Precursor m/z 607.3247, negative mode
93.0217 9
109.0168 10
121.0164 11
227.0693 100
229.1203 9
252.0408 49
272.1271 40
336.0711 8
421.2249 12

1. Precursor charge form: [M+HCOO]-
2. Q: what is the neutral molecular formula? C31H42N6O4
3. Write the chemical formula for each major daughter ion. 421.2249 C24H29N4O3-; 252.0408 C13H6N3O3-
4. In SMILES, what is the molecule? N(C(=O)Nc1ccc(NC(=O)c2ccc(OC3CC(C)(C)N(CC)C(C)(C)C3)cn2)cc1)c1cc(C(C)(C)C)on1
5. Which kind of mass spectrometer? Orbitrap ID-X
6. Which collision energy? NCE 60%
